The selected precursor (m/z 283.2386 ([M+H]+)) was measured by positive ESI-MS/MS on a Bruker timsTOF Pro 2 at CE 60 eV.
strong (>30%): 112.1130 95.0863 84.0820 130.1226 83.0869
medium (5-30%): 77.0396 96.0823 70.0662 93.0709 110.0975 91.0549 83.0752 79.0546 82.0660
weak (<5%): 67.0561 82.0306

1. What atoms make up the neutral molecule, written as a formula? C16H30N2O2
2. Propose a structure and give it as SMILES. O=C(NCC1CCCCCC1)N1CCCC(CO)CC1
